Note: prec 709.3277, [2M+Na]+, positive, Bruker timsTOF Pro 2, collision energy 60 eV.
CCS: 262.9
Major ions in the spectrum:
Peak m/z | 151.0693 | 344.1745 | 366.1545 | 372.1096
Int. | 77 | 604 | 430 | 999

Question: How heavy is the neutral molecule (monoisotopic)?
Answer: 343.1696
Question: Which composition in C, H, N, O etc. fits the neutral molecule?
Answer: C19H22FN3O2
